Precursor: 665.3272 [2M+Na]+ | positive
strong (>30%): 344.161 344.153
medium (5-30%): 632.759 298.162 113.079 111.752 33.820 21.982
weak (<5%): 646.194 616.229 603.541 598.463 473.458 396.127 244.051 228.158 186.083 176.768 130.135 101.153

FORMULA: C16H23N3O4
GROUPS: amide; methoxy; primary amine; benzene ring
SMILES: c1cc(NC(=O)C(N)C(C)OC)ccc1NC(=O)C1CCCO1
INSTRUMENT: Bruker timsTOF Pro 2
COLLISION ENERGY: 40 eV
CCS: 254.6
